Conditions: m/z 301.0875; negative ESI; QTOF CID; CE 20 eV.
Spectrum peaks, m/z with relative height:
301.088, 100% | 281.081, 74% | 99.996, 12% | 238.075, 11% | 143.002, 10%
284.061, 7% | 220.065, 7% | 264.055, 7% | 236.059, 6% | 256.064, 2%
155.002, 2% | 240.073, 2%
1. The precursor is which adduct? [M-H]-
2. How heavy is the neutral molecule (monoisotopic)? 302.0946
3. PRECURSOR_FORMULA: C12H15ClFN4O2-
4. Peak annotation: 284.061 C12H12ClFN3O2-, 281.081 C12H14ClN4O2-, 264.055 C12H11ClN3O2-, 238.075 C11H13ClN3O-, 236.059 C11H11ClN3O-, 220.065 C11H11ClN3-, 143.002 C5H4ClN2O-, 99.996 C4H3ClN-
5. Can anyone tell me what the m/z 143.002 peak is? C5H4ClN2O-
6. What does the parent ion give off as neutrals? H3N (ammonia) to 284.061; FH (hydrogen fluoride) to 281.081
7. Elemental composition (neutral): C12H16ClFN4O2
8. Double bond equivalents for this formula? 6
9. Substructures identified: amide; tertiary amine; pyrrolidine; aryl chloride
10. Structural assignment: NC(=O)CN1CC(F)CC1CNC(=O)c1cc(Cl)c[nH]1
